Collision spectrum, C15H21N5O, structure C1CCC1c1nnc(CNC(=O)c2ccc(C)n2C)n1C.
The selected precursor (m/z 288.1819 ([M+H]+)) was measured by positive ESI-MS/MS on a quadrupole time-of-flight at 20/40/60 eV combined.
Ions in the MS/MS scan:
<x>94.0654 110.0715 122.0605 122.0722 150.1031 165.0776 193.1092 288.1828</x>
<I>8 5 100 13 5 8 52 20</I>
<assignment>"C6H8N+" "C5H8N3+" "C7H8NO+" "C6H8N3+" "C8H12N3+" "C7H9N4O+" "C9H13N4O+" "C15H22N5O+"</assignment>
CCS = 173.9
